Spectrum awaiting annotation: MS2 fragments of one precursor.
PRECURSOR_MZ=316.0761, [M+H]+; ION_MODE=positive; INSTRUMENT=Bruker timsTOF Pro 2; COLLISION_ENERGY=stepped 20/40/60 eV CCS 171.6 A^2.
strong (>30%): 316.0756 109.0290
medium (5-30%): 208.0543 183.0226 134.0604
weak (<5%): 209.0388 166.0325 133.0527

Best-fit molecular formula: C15H13N3O3S. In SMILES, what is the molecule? COc1ccc(-c2nsc(NC(=O)c3ccoc3C)n2)cc1.
